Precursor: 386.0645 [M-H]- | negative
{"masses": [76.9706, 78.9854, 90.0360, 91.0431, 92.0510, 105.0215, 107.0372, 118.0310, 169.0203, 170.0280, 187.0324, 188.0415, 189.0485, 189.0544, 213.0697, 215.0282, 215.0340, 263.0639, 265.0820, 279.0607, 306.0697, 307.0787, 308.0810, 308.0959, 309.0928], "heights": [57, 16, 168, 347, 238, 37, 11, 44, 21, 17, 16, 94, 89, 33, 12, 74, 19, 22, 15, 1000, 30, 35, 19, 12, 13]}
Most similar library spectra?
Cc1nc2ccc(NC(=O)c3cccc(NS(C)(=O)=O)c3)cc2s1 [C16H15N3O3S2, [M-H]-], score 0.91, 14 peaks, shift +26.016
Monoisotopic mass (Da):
387.0711
What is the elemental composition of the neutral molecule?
C18H17N3O3S2
Fragment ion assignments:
279.0607 C16H11N2OS-; 189.0485 C10H9N2S-; 92.0510 C6H6N-; 91.0431 C6H5N-; 90.0360 C6H4N-
Note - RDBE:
12
Proposed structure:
CS(=O)(=O)Nc1cccc(C(=O)Nc2ccc3nc(C4CC4)sc3c2)c1
MS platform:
Bruker timsTOF Pro 2
Which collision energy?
60 eV
CCS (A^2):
202.3
